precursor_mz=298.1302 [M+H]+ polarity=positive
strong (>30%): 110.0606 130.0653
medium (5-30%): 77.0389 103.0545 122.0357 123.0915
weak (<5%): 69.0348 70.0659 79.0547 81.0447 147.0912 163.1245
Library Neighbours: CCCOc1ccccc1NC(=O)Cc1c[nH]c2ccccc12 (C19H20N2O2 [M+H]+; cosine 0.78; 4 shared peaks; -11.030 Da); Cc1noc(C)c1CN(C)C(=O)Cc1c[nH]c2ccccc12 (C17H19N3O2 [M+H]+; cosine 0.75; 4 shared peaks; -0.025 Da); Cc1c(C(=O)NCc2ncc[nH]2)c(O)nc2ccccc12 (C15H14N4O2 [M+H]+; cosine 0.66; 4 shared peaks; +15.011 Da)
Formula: C15H15N5O2
Precursor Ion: C15H16N5O2+
Fragments: 147.0912 C9H11N2+; 130.0653 C9H8N+; 122.0357 C5H4N3O+; 77.0389 C6H5+
Smiles: c1c(NC(=O)Cc2c[nH]c3ccccc23)cnn1CC(N)=O
Instrument: Bruker timsTOF Pro 2
Collision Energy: 60 eV
Ccs: 176.2
